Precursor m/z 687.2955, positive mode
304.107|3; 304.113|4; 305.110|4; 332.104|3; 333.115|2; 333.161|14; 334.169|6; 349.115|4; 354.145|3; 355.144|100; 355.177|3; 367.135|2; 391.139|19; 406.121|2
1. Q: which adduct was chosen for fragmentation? [2M+Na]+
2. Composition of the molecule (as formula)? C18H21FN2O3
3. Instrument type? Bruker timsTOF Pro 2
4. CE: 20 eV
5. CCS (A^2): 245.3
